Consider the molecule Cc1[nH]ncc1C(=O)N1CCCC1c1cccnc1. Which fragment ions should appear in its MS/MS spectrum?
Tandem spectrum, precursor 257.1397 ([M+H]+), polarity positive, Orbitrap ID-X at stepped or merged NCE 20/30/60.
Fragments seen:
(257.1396 | 1.00)
(149.1073 | 0.87)
(109.0394 | 0.87)
(147.0915 | 0.10)
(132.0805 | 0.09)
(80.0492 | 0.07)
(121.0757 | 0.05)
(94.0648 | 0.04)
(239.1292 | 0.03)
(117.0569 | 0.03)
